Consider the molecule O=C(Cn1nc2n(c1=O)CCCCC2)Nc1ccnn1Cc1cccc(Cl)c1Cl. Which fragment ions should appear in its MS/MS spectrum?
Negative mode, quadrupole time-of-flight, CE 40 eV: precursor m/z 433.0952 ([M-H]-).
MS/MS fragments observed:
high [above 30% of base peak]: m/z 108.0204,152.0829,204.0338,295.0161,433.0965
mid [5-30%]: m/z 177.0219,192.0807,202.0209,322.0026,397.1200
low [below 5%]: m/z 92.0246,176.0291,182.0365,202.0164,212.9966,231.0152
Ion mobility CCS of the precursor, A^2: 193.4
